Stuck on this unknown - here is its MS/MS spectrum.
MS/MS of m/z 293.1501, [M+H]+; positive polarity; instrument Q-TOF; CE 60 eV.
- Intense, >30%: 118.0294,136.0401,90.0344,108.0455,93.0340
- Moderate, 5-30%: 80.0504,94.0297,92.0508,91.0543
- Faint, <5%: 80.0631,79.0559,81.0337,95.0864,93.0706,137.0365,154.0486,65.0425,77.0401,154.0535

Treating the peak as [M+H]+ leaves a neutral of 293.1501 - 1.0073 = 292.1428 Da.
23 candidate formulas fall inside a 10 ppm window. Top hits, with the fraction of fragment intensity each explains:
C15H20N2O4 +1.8 ppm, 99%
C16H16N6 -2.8 ppm, 78%
C13H17FN6O -6.7 ppm, 99%
C15H21ClN4 -9.1 ppm, 77%
Result: C15H20N2O4 (+1.8 ppm, RDBE 7). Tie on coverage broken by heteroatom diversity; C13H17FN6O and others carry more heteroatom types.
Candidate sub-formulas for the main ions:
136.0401 C7H6NO2+, loss of C8H15NO2
118.0294 C7H4NO+, loss of C8H17NO3
108.0455 C6H6NO+, loss of C9H15NO3
94.0297 C5H4NO+, loss of C10H17NO3
93.0340 C6H5O+, loss of C9H16N2O3
92.0508 C6H6N+, loss of C9H15NO4
90.0344 C6H4N+, loss of C9H17NO4
80.0631 C6H8+, loss of C9H13N2O4
80.0504 C5H6N+, loss of C10H15NO4
Here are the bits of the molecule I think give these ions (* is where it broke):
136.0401 *c1ccc(C(=O)O)c(C)n1
92.0508 *c1ccc(*)c(C)n1
90.0344 *c1ccc(*)c(C)n1
The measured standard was 6-[(4-ethyloxan-4-yl)carbamoyl]-2-methylpyridine-3-carboxylic acid (C15H20N2O4), SMILES C1COCCC1(CC)NC(=O)c1ccc(C(=O)O)c(C)n1.
